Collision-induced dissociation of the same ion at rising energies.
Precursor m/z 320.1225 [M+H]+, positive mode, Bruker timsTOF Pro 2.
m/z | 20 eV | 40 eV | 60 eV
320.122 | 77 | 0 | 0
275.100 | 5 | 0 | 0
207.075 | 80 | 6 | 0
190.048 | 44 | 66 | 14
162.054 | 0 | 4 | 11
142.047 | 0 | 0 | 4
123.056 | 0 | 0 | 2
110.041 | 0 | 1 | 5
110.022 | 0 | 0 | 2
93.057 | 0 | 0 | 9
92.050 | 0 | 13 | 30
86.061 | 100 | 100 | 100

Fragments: 207.075 C8H10F3N2O+; 190.048 C8H7F3NO+; 162.054 C7H7F3N+; 92.050 C6H6N+; 86.061 C4H8NO+
Formula: C13H16F3N3O3
Smiles: N(Cc1cccnc1OCC(F)(F)F)C(=O)C1COCCN1
Name: N-{[2-(2,2,2-trifluoroethoxy)pyridin-3-yl]methyl}morpholine-3-carboxamide
